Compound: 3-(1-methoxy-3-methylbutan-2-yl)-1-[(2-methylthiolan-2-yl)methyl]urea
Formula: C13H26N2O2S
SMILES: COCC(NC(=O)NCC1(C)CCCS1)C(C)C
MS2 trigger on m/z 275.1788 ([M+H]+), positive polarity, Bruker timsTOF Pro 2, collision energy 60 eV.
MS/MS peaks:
strong (>30%): 79.054 [C6H7+] 81.070 [C6H9+] 115.058 [C6H11S+]
medium (5-30%): 69.070 [C5H9+] 73.010 [C3H5S+] 77.038 87.026 [C4H7S+] 113.043 [C6H9S+] 117.054
weak (<5%): 66.045 [C5H6+] 85.010 [C4H5S+]
